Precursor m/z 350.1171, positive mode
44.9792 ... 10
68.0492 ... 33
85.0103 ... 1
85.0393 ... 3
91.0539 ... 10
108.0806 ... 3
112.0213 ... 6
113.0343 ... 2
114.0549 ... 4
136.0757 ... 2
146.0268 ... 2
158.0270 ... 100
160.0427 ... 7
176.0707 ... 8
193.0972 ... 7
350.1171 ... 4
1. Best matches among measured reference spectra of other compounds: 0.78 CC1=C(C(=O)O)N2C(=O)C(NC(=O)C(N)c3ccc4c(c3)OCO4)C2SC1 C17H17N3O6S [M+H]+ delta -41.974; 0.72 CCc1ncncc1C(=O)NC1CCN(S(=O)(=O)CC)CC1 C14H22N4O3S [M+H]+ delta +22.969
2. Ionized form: [M+H]+
3. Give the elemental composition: C16H19N3O4S
4. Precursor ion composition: C16H20N3O4S+
5. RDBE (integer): 9
6. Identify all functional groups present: carboxylic acid, amide, lactam, primary amine, thioether
7. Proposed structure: CC1=C(C(=O)O)N2C(=O)C(NC(=O)C(N)C3=CCC=CC3)C2SC1
8. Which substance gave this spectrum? cephradine
9. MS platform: Orbitrap ID-X
10. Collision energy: stepped or merged NCE 15/20/60
